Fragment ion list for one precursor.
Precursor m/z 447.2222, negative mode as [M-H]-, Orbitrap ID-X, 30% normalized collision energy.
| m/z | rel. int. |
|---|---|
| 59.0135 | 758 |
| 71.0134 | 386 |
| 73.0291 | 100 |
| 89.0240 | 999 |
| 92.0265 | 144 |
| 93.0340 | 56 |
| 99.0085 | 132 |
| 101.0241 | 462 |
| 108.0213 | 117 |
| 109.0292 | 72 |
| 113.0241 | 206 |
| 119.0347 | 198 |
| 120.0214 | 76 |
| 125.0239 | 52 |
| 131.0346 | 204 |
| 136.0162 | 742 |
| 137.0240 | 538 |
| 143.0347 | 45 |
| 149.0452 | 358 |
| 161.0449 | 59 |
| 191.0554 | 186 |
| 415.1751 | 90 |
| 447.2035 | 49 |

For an [M-H]- ion, the uncharged species has mass 447.2222 + 1.0073 = 448.2295 Da.
74 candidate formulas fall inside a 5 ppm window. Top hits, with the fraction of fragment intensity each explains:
C22H37FO6S 0.0 ppm, 98%
C18H28N10O4 -0.1 ppm, 98%
C20H31F3N4O4 -0.6 ppm, 98%
C17H32N6O8 +2.9 ppm, 98%
C21H36O10 -3.1 ppm, 98%
Tied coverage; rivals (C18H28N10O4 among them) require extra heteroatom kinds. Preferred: C21H36O10, -3.1 ppm, RDBE 4.
Which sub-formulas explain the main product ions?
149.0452 C5H9O5-, loss of C16H26O5
137.0240 C7H5O3-, loss of C14H30O7
136.0162 C7H4O3-, loss of C14H31O7
131.0346 C5H7O4-, loss of C16H28O6
113.0241 C5H5O3-, loss of C16H30O7; hexuronic-acid or hexose ring fragment
101.0241 C4H5O3-, loss of C17H30O7
89.0240 C3H5O3-, loss of C18H30O7
71.0134 C3H3O2-, loss of C18H32O8
59.0135 C2H3O2-, loss of C19H32O8; acetate or sugar cross-ring ion
NPClassifier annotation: Terpenoids > Monoterpenoids > Acyclic monoterpenoids
Family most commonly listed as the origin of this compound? Hypoxidaceae
It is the C21H36O10 compound drawn as CC(C)=CCCC(C)=CCOC1OC(COC2OCC(O)(CO)C2O)C(O)C(O)C1O.
